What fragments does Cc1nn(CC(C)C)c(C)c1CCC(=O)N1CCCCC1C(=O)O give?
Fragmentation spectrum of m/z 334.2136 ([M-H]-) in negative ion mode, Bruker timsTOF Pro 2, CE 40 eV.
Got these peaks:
126.093 ... 63
128.073 ... 999
205.136 ... 162
CCS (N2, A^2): 195.4
